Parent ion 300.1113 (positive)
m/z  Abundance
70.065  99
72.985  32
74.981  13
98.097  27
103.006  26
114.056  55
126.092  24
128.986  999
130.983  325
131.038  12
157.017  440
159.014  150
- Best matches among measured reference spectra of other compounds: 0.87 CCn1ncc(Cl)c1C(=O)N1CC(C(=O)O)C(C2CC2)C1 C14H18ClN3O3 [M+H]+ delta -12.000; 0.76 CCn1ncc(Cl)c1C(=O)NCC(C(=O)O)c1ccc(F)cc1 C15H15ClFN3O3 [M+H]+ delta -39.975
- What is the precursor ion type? [M+H]+
- Molecular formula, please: C13H18ClN3O3
- Determine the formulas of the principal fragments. 157.017 C6H6ClN2O+, 128.986 C4H2ClN2O+, 114.056 C5H8NO2+, 70.065 C4H8N+
- Structural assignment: c1(C(=O)N(CC(C)C(=O)O)C2CC2)c(Cl)cnn1CC
- Instrument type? Bruker timsTOF Pro 2
- Collision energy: 40 eV
- Collision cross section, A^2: 163.5
